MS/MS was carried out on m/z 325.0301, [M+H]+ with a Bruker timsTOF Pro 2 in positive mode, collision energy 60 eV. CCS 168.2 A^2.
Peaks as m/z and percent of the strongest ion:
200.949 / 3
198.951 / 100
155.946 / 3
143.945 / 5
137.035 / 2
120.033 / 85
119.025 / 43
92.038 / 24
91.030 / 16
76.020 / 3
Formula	C12H13BrN4O2
Smiles	CC(CC#N)N(C)C(=O)C(=O)Nc1cncc(Br)c1
